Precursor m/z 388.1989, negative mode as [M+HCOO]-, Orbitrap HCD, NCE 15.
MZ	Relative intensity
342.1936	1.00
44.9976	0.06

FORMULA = C18H25N5O2
SMILES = CCCCOc1ccc(NC(=O)N2CCC(n3ccnn3)CC2)cc1
